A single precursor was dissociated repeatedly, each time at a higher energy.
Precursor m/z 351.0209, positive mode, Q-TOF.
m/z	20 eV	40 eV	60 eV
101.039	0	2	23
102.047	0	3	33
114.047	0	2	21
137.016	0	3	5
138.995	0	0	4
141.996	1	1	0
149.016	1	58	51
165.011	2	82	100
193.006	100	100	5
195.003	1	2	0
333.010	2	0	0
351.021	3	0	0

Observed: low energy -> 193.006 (C10H6ClO2+) base peak; high energy -> 165.011 (C9H6ClO+) base peak.
ADDUCT	[M+H]+
FORMULA	C15H11ClN2O4S
SMILES	O=C(NCc1nc(C(=O)O)cs1)C1=Cc2cc(Cl)ccc2OC1
